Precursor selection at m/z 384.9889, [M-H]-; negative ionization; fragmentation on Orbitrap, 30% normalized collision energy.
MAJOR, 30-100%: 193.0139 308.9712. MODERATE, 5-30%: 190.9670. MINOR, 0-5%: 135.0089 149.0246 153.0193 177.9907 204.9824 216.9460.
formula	C16H12Cl2O7
class	Benzene and substituted derivatives / Benzophenones
smiles	Oc1c(Cl)c(C)c(Cl)c(OC)c1C(=O)c1c(O)cc(O)cc1C(=O)O
